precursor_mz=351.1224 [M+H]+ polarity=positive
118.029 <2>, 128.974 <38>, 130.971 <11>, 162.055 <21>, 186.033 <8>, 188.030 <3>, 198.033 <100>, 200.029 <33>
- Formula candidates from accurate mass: C21H18O5 (-0.9 ppm), C16H19ClN4O3 (+1.6 ppm), C8H24FN6O2PS2 (+7.8 ppm), C10H17F2N8O2P (-8.3 ppm); 103 CHNOPSFCl formulas within 10 ppm
- Formula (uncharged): C16H19ClN4O3
- Annotated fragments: 198.033 C9H9ClNO2+; 162.055 C9H8NO2+; 128.974 C5H2ClO2+
- Report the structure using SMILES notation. O=C(c1ccoc1Cl)N1CCCN(Cc2noc(C3CC3)n2)CC1
- Which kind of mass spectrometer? Bruker timsTOF Pro 2
- Which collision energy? 40 eV
- CCS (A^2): 177.7
